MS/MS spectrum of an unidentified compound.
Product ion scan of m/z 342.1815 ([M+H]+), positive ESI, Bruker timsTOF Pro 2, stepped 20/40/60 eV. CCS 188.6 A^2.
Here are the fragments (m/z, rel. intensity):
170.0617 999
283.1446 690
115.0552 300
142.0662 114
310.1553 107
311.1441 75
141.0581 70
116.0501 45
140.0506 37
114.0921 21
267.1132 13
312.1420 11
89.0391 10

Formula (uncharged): C19H23N3O3. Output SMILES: CNC(=O)C1(COC)CCCN1C(=O)c1ccc(C2(C#N)CC2)cc1.
